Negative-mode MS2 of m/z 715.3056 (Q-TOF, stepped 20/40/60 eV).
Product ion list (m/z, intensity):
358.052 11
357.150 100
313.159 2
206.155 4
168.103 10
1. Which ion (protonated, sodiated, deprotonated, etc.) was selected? [2M-H]-
2. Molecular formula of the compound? C16H26N2O5S
3. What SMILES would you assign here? CS(=O)(=O)N1CCCC(C(=O)N2C(C(=O)O)CC3CCCCC32)C1
